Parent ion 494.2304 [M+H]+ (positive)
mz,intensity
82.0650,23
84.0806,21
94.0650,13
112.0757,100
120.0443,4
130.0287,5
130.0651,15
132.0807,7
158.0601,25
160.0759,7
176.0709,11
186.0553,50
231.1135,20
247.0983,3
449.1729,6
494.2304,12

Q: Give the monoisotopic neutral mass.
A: 493.2226
Q: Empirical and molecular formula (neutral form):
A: C28H27N7O2
Q: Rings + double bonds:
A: 19
Q: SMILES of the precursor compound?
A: CN(C)CC=CC(=O)Nc1cccc(C(=O)Nc2ccc(Nc3nccc(-c4cccnc4)n3)cc2)c1
Q: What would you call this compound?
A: JNK-IN-7
Q: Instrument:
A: Orbitrap ID-X
Q: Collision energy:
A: stepped or merged NCE 20/30/60
